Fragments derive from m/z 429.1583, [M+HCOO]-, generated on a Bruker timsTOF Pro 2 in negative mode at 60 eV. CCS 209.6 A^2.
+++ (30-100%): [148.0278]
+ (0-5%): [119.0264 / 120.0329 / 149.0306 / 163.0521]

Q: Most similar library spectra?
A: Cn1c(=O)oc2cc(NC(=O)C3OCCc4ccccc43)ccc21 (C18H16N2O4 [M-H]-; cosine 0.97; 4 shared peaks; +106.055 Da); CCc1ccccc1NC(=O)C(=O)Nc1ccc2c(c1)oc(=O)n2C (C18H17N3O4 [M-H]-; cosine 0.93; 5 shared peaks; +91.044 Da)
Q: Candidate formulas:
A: C20H21FN4O3 (+0.9 ppm), C20H29FO2S2 (+2.1 ppm), C25H21FN2O (-9.6 ppm); 97 CHNOPSFCl formulas within 10 ppm
Q: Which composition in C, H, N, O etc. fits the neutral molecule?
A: C20H21FN4O3
Q: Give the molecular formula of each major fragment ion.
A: 148.0278 C7H4N2O2-
Q: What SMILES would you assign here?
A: c12cc(NC(=O)NCC3CCN(c4ccc(F)cc4)C3)ccc1n(C)c(=O)o2
Q: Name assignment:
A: 1-{[1-(4-fluorophenyl)pyrrolidin-3-yl]methyl}-3-(3-methyl-2-oxo-2,3-dihydro-1,3-benzoxazol-6-yl)urea
